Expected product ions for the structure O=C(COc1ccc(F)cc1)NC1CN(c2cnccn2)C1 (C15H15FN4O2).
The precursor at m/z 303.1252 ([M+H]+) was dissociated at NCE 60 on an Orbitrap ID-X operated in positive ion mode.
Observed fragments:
Major (>30%) | 132.0552 134.0709
Moderate (5-30%) | 56.0492 81.0443 107.0599 108.0552 133.0631 149.0818
Minor (<5%) | 69.0444 97.0391 109.0630 120.0552
